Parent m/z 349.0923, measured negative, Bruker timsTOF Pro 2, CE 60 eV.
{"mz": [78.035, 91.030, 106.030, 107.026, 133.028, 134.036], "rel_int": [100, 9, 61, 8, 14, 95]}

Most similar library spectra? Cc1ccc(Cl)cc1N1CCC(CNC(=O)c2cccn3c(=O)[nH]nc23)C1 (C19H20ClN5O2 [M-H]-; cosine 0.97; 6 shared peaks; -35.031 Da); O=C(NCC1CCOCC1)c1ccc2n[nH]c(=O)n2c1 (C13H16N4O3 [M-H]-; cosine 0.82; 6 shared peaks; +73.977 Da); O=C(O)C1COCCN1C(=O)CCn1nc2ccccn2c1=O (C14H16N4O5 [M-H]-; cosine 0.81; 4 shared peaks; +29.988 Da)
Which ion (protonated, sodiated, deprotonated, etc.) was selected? [M-H]-
Possible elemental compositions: C8H15ClF4N8O (+0.7 ppm), C16H13F3N4O2 (+1.5 ppm), C9H18F3N4O5P (+8.2 ppm); 109 CHNOPSFCl formulas within 10 ppm
What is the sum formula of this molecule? C16H13F3N4O2
SMILES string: CC(NC(=O)c1cccn2c(=O)[nH]nc12)c1cccc(C(F)(F)F)c1
